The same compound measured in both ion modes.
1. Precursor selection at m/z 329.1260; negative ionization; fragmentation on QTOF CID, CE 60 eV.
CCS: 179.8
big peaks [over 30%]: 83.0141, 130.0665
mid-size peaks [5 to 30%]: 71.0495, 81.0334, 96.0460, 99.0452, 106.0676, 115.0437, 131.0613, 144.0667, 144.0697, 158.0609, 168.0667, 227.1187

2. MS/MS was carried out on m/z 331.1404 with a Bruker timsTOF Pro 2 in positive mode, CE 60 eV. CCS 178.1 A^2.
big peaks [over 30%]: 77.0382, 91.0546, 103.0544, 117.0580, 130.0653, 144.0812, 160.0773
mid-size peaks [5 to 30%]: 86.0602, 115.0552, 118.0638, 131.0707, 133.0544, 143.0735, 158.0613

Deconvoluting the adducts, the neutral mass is 330.1333 from 329.1260 as [M-H]-, 330.1331 from 331.1404 as [M+H]+.
1. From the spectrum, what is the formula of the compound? C16H18N4O4
2. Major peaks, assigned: from the [M+H]+ precursor, 91.0546 C7H7+, 86.0602 C4H8NO+, 77.0382 C6H5+
3. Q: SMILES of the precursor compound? C1COCC(CC(=O)O)N1C(=O)c1cn(-c2cccc(C)c2)nn1
4. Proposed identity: 2-{4-[1-(3-methylphenyl)-1H-1,2,3-triazole-4-carbonyl]morpholin-3-yl}acetic acid
